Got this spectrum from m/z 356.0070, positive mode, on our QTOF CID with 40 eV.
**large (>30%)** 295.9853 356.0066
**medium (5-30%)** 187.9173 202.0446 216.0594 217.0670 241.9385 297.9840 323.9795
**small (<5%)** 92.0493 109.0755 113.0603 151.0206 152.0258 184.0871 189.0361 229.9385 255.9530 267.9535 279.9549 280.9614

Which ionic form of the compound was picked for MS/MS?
[M+H]+
Monoisotopic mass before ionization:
354.9990
Ion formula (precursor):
C13H15BrN3O2S+
Q: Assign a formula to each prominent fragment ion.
323.9795 C12H11BrN3OS+; 295.9853 C11H11BrN3S+; 267.9535 C9H7BrN3S+; 255.9530 C8H7BrN3S+; 241.9385 C7H5BrN3S+; 216.0594 C11H10N3S+; 202.0446 C10H8N3S+
Give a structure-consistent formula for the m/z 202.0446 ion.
C10H8N3S+
Neutral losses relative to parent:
CH4O (methanol) to 323.9795; C4H8O2 (C4H8O2) to 267.9535
Suggest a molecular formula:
C13H14BrN3O2S
What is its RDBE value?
8
Functional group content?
ester; methoxy; thiophene; aryl bromide
Can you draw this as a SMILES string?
COC(=O)C1CCc2nnc(-c3ccc(Br)s3)n2CC1
Name:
methyl 3-(5-bromothiophen-2-yl)-5H,6H,7H,8H,9H-[1,2,4]triazolo[4,3-a]azepine-7-carboxylate
